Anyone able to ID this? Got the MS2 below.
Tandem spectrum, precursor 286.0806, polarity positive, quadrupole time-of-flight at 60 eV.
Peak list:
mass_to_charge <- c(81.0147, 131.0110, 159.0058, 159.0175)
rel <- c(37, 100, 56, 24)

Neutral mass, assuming [M+H]+: 286.0806 - 1.0073 = 285.0733 Da.
Elemental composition C12H10F3N3O2 (+2.8 ppm, RDBE 8), picked from 32 formulas within 10 ppm.
Explained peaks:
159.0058 C7H2F3O+, loss of C5H9N3O
131.0110 C6H2F3+, loss of C6H9N3O2
These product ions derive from Cc1nc(C(C)NC(=O)c2c(F)ccc(F)c2F)no1, molecular formula C12H10F3N3O2.
